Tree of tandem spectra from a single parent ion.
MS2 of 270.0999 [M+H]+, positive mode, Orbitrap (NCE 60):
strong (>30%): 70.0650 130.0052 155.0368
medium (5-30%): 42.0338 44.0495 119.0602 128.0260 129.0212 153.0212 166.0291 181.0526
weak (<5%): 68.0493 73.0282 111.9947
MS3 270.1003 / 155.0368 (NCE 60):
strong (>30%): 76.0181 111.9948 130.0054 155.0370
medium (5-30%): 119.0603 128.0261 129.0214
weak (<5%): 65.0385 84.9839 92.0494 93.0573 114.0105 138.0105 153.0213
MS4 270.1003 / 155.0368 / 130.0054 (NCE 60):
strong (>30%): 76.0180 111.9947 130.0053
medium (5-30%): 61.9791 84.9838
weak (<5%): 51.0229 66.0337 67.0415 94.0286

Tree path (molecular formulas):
C12H17ClN3O2+, minus C5H9NO2 gives C7H8ClN2+
What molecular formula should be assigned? C12H16ClN3O2
Deduced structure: CC(C(=O)O)N1CCN(c2ccc(Cl)cn2)CC1
